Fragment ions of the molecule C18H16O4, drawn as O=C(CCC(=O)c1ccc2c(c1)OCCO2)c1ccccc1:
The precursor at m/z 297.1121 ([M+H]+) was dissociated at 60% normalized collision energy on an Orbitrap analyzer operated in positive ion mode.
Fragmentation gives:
#Peak m/z  relative abundance  Ion
77.0383  3  C6H5+
91.0539  5  C7H7+
95.0489  12  C6H7O+
103.0539  3  C8H7+
105.0332  100  C7H5O+
105.0696  6  C8H9+
115.0540  22  C9H7+
117.0696  4  C9H9+
133.0646  17  C9H9O+
149.0596  5  C9H9O2+
161.0596  4  C10H9O2+
163.0389  7  C9H7O3+
